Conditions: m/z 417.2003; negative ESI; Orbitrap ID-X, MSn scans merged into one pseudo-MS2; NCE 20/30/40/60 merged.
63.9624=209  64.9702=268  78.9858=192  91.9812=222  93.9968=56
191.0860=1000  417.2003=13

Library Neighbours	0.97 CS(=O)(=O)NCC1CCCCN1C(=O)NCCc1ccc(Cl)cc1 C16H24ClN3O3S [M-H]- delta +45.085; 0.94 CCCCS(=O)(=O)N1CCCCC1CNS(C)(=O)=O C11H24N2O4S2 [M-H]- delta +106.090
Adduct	[M-H]-
Neutral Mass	418.2072
Formula	C18H34N4O3S2
Smiles	C1CSCCN1C1(CNC(=O)N2CCCCC2CNS(C)(=O)=O)CCCC1
